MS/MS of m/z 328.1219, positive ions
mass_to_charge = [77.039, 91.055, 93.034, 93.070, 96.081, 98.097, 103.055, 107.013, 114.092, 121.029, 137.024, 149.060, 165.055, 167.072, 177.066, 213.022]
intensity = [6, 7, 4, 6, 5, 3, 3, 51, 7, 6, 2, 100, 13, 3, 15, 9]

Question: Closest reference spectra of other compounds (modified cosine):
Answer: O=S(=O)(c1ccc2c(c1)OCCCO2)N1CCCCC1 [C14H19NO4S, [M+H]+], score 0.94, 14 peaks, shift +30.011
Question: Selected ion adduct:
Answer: [M+H]+
Question: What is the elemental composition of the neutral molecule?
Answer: C15H21NO5S
Question: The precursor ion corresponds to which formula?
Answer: C15H22NO5S+
Question: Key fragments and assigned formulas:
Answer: 213.022 C9H9O4S+, 149.060 C9H9O2+, 121.029 C7H5O2+, 114.092 C6H12NO+, 107.013 C6H3O2+, 93.070 C7H9+, 91.055 C7H7+, 77.039 C6H5+
Question: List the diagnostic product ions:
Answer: 77.039 = phenyl
Question: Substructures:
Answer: alcohol; sulfonamide; benzene ring; pyrrolidine
Question: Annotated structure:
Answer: CC1CN(S(=O)(=O)c2ccc3c(c2)OCCCO3)CC1CO
Question: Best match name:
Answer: [(3S,4S)-1-(3,4-dihydro-2H-1,5-benzodioxepine-7-sulfonyl)-4-methylpyrrolidin-3-yl]methanol
Question: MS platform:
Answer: Bruker timsTOF Pro 2
Question: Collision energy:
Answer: 40 eV
Question: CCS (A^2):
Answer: 172.1
